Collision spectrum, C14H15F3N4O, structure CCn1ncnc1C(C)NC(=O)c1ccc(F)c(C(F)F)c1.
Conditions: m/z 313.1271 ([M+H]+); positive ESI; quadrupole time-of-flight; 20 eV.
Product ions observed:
96.0563 11
98.0720 6
124.0875 73
173.0213 51
270.0859 3
313.1279 100
